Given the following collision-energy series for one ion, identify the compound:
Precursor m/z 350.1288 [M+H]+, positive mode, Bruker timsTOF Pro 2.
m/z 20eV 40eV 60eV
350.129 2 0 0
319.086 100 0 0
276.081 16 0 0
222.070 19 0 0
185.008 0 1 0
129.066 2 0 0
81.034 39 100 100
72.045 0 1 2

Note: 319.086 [C14H15N4O3S+] is the top peak at low CE, replaced by 81.034 [C5H5O+] once the energy is high.
Question: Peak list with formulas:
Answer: 319.086 C14H15N4O3S+; 276.081 C13H14N3O2S+; 222.070 C10H12N3OS+; 81.034 C5H5O+
Question: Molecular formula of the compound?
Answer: C15H19N5O3S
Question: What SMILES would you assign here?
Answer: CNC(=O)NC(=O)CCSc1nnc(C2CC2)n1Cc1ccco1
Question: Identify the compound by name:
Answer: 1-[3-({5-cyclopropyl-4-[(furan-2-yl)methyl]-4H-1,2,4-triazol-3-yl}sulfanyl)propanoyl]-3-methylurea
